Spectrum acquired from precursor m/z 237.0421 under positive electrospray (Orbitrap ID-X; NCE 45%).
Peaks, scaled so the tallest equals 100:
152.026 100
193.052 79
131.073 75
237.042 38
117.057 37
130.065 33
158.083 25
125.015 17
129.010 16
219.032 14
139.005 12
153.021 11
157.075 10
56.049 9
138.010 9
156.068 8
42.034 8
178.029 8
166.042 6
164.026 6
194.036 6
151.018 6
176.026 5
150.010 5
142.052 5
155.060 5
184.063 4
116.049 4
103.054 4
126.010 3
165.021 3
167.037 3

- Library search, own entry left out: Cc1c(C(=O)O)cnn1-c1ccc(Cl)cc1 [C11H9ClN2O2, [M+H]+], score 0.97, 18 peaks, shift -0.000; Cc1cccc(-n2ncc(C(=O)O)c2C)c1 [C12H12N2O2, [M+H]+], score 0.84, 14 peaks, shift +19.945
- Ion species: [M+H]+
- What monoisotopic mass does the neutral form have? 236.0353
- Suggest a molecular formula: C11H9ClN2O2
- Compound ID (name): 1-(3-chlorophenyl)-5-methyl-1H-pyrazole-4-carboxylic acid
- Identify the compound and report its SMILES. n1(-c2cccc(Cl)c2)ncc(C(=O)O)c1C
